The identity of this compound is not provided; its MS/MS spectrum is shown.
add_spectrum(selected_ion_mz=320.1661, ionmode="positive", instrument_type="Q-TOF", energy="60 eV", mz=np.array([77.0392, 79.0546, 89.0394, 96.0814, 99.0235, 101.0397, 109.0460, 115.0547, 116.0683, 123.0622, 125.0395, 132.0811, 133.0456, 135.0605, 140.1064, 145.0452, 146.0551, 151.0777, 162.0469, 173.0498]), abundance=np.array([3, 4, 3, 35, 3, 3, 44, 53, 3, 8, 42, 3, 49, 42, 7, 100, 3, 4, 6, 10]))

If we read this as [M+H]+, the neutral should be 320.1661 - 1.0073 = 319.1588 Da.
Filtering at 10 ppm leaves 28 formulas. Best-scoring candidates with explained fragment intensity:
C18H22FNO3 +1.4 ppm, 98%
C8H20F3N7O3 +2.7 ppm, 62%
C8H23F2N7O2S -4.3 ppm, 59%
C16H19F2N5 -6.4 ppm, 98%
C14H18FN7O +9.8 ppm, 97%
Explained-intensity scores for C18H22FNO3 and C16H19F2N5 are indistinguishable; the molecular formula is C18H22FNO3 (+1.4 ppm, RDBE 8).
Explaining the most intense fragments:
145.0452 C10H6F+, loss of C8H17NO3
135.0605 C9H8F+, loss of C9H15NO3
133.0456 C9H6F+, loss of C9H17NO3
123.0622 C8H8F+, loss of C10H15NO3
115.0547 C9H7+, loss of C9H16FNO3
109.0460 C7H6F+, loss of C11H17NO3; fluorobenzyl
96.0814 C6H10N+, loss of C12H13FO3
In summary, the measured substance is O=C(O)CCC1CCCN(C(=O)C2CC2c2cccc(F)c2)C1, of composition C18H22FNO3.
